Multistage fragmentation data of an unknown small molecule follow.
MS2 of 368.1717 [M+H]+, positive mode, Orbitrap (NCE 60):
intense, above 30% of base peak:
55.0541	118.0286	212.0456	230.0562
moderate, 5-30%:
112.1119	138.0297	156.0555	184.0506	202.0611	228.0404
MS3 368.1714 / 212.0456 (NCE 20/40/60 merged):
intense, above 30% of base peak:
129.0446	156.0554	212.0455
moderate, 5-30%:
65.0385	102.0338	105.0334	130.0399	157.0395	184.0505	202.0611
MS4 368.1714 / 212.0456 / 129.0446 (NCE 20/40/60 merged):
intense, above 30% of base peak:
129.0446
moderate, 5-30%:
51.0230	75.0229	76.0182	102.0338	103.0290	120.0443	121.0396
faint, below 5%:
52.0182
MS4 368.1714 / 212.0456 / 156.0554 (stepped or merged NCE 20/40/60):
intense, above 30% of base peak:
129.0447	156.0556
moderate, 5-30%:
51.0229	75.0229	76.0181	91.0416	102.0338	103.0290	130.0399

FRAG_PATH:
C19H22N5O3+, minus C8H16N2O gives C11H6N3O2+, minus C2O2 gives C9H6N3+
1. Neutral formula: C19H21N5O3
2. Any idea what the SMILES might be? CC1CCCCCN1C(=O)c1cc(-c2ccco2)n2cnc(C(N)=O)c2n1
